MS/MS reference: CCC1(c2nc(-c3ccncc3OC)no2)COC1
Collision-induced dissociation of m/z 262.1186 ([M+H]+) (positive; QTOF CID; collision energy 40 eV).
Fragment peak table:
strong (>30%): 151.0506 120.0448 232.1085
medium (5-30%): 121.0409 93.0455 135.0558
weak (<5%): 95.0372 217.0846
